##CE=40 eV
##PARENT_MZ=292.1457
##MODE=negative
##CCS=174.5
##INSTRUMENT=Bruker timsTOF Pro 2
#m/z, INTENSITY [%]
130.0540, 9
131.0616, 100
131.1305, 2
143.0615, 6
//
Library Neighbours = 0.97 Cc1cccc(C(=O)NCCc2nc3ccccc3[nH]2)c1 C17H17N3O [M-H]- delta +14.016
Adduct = [M-H]-
Formula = C18H19N3O
Fragments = 143.0615 C9H7N2-, 131.0616 C8H7N2-, 130.0540 C8H6N2-
Groups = amide, benzene ring, imidazole
Smiles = c1(C)ccc(C)cc1C(=O)NCCc1nc2ccccc2[nH]1
Name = N-[2-(1H-1,3-benzodiazol-2-yl)ethyl]-2,5-dimethylbenzamide
